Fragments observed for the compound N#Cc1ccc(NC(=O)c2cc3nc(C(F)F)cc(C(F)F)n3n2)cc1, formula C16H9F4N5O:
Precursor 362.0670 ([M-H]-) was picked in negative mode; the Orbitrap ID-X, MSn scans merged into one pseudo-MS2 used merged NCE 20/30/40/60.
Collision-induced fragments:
m/e | RA | Ion
50.0033 | 3 | 
65.0142 | 21 | 
74.0033 | 3 | 
82.0095 | 4 | 
107.0047 | 2 | 
138.0092 | 10 | 
151.0106 | 19 | C7HF2N2-
158.0153 | 20 | 
178.0214 | 6 | C8H2F2N3-
218.0334 | 100 | C8H4F4N3-
362.0648 | 5 | C16H8F4N5O-
